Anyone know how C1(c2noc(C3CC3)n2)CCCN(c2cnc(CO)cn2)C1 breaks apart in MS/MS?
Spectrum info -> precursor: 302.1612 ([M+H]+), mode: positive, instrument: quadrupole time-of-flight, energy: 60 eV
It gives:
80.0506 / 39
81.0456 / 100
92.0502 / 60
93.0474 / 48
109.0404 / 21
117.0456 / 45
119.0611 / 88
120.0579 / 61
133.0642 / 21
134.0731 / 22
144.0578 / 49
146.0727 / 100
171.0682 / 55
172.0825 / 24
174.1032 / 57
217.1092 / 35
Ion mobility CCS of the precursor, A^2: 172.4
